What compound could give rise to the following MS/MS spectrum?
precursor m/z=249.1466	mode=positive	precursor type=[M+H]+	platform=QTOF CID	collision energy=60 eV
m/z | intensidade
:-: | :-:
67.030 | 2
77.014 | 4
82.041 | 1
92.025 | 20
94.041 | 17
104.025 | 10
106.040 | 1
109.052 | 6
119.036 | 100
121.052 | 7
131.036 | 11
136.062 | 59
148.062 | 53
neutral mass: 248.1386
precursor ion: C11H17N6O+
fragments: 148.062 C6H6N5+; 136.062 C5H6N5+; 131.036 C6H3N4+; 119.036 C5H3N4+; 104.025 C5H2N3+
diagnostic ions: 136.062 = protonated adenine
formula: C11H16N6O
rdbe: 7
groups: amide; aniline nitrogen; imidazole; pyrimidine
smiles: CCC(C)NC(=O)Cn1cnc2c(N)ncnc21
